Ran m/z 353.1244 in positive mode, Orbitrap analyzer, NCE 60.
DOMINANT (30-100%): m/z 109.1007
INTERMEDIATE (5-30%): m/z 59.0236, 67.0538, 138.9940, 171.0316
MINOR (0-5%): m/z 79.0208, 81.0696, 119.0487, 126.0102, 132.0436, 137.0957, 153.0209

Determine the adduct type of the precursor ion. [M+H]+. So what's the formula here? C17H21ClN2O4. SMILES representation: C1CC(C)(C(=O)O)C(C)(C)C1C(=O)NNC(=O)c1ccccc1Cl.
